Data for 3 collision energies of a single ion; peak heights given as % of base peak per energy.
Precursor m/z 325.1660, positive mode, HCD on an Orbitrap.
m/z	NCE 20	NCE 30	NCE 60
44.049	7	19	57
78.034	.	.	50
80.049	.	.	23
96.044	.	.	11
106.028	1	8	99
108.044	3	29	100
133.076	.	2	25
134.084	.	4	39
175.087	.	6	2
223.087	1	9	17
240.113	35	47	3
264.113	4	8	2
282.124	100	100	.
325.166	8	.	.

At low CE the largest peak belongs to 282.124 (C16H16N3O2+); by high CE, 108.044 (C6H6NO+) is largest.
ADDUCT: [M+H]+
FRAGMENTS: 282.124 C16H16N3O2+, 240.113 C14H14N3O+, 223.087 C14H11N2O+, 134.084 C8H10N2+, 133.076 C8H9N2+, 108.044 C6H6NO+, 106.028 C6H4NO+, 80.049 C5H6N+
FORMULA: C18H20N4O2
SMILES: O=C(c1cccnc1)N1CCc2cc(NC(=O)CC(C)N)ccc21
